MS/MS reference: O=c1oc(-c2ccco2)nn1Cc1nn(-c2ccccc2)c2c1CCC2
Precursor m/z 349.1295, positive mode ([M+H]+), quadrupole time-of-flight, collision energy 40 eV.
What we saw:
197.108	100
183.092	10
182.086	4
170.094	6
169.078	3
168.075	4
157.087	8
156.081	11
130.066	4
117.058	3
104.050	3
